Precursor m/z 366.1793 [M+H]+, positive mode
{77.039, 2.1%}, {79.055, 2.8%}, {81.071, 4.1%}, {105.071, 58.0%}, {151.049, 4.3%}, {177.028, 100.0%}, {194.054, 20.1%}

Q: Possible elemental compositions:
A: C19H22F3N3O (+1.4 ppm), C13H24FN5O6 (+2.6 ppm), C22H21F2N3 (+4.6 ppm); 57 CHNOPSFCl formulas within 10 ppm
Q: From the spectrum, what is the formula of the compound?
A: C19H22F3N3O
Q: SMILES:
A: Cc1cccc(C2(CNC(=O)c3cnn(CC(F)(F)F)c3)CCCC2)c1
Q: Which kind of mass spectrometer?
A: Bruker timsTOF Pro 2
Q: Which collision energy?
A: 40 eV
Q: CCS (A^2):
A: 183.7
